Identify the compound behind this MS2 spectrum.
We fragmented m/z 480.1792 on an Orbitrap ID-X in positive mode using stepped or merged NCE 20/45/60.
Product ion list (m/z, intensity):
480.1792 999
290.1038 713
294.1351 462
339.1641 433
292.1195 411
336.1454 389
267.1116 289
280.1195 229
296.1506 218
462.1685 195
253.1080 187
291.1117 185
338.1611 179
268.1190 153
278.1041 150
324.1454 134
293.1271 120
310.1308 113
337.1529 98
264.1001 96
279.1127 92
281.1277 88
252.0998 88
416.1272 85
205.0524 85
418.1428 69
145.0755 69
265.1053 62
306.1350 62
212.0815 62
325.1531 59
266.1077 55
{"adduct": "[M+H]+", "neutral_mass": "479.1724", "formula": "C25H26ClN5O3", "rdbe": "15", "smiles": "O=c1[nH]ccc(NCC(O)c2cccc(Cl)c2)c1-c1nc2c(C)cc(N3CCOCC3)cc2[nH]1"}
